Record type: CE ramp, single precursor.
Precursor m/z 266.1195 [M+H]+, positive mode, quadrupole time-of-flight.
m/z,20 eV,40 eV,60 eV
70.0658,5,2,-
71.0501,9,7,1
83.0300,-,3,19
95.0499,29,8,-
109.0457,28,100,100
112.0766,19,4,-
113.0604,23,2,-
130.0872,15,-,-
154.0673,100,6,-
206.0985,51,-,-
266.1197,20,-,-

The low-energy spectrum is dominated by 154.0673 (C8H9FNO+), the high-energy spectrum by 109.0457 (C7H6F+).
Q: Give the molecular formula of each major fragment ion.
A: 206.0985 C12H13FNO+; 154.0673 C8H9FNO+; 130.0872 C6H12NO2+; 113.0604 C6H9O2+; 112.0766 C6H10NO+; 109.0457 C7H6F+
Q: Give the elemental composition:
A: C14H16FNO3
Q: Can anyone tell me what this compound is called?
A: 3-cyclopropyl-3-[2-(3-fluorophenyl)acetamido]propanoic acid
Q: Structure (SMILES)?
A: O=C(O)CC(NC(=O)Cc1cccc(F)c1)C1CC1
